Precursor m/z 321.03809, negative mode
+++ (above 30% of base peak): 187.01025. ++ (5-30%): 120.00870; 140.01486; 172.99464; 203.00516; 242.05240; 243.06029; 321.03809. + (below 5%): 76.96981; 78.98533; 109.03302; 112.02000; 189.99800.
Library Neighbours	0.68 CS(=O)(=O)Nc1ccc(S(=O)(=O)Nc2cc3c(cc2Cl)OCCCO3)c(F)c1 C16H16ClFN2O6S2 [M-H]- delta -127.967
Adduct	[M-H]-
Candidate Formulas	C11H15FN2O4S2 (-1.1 ppm), C8H12Cl2N8O2 (-2.1 ppm), C11H19Cl2F2O2P (-4.4 ppm); 52 CHNOPSFCl formulas within 5 ppm
Formula	C11H15FN2O4S2
Precursor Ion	C11H14FN2O4S2-
Fragments	243.06029 C10H12FN2O2S-; 242.05240 C10H11FN2O2S-
Rdbe	5
Smiles	CS(=O)(=O)Nc1ccc(S(=O)(=O)N2CCCC2)c(F)c1
Instrument	Orbitrap ID-X
Collision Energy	NCE 45%
